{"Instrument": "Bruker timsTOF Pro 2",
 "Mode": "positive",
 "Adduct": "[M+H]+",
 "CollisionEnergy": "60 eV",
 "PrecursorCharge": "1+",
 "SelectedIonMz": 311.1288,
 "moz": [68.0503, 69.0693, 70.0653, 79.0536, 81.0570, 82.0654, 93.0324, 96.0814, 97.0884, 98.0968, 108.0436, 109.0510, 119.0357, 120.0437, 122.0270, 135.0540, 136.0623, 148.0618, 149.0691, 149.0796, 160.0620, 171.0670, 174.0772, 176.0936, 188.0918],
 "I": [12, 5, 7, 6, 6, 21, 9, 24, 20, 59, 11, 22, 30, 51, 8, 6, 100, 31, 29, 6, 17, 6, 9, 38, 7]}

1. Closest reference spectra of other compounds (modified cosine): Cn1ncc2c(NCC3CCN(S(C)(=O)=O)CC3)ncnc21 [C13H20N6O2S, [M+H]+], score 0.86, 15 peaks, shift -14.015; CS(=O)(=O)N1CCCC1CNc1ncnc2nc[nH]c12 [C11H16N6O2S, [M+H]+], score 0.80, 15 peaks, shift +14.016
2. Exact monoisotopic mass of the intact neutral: 310.1212
3. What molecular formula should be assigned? C12H18N6O2S
4. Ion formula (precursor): C12H19N6O2S+
5. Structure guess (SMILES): CS(=O)(=O)N1CCC(CNc2ncnc3[nH]ncc23)CC1
6. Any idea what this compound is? N-[(1-methanesulfonylpiperidin-4-yl)methyl]-1H-pyrazolo[3,4-d]pyrimidin-4-amine
